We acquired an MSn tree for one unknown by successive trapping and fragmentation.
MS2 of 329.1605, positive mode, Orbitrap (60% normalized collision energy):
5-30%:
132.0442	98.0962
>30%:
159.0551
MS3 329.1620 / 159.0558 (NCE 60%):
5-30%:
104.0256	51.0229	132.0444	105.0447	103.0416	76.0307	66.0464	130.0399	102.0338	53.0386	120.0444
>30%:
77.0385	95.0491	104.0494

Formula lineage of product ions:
C17H21N4O3+, minus C8H14N2O2 gives C9H7N2O+
- Precursor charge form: [M+H]+
- Molecular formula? C17H20N4O3
- Output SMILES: c1cccc2cnn(CC(=O)NC3(C(N)=O)CCCCC3)c(=O)c12
